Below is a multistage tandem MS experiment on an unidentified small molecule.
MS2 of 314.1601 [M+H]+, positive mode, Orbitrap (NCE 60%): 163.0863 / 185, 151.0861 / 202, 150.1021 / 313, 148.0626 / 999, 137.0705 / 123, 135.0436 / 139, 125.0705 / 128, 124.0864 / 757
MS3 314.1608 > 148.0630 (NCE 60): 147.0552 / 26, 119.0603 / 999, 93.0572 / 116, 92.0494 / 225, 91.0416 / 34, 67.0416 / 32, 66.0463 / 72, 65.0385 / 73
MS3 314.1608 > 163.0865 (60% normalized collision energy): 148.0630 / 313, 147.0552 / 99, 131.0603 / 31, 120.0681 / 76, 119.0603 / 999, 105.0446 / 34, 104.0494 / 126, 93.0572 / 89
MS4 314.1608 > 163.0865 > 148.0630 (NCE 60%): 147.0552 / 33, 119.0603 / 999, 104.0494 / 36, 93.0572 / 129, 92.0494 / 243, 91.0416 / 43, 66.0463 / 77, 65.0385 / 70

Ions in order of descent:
C16H20N5O2+ -(C8H12N3O)-> C8H8N2O+
C16H20N5O2+ -(C7H9N3O)-> C9H11N2O+ -(CH3)-> C8H8N2O+
Formula: C16H19N5O2
Smiles: COc1cc(N2CCN(c3nc(C)cc(C)n3)CC2=O)ccn1
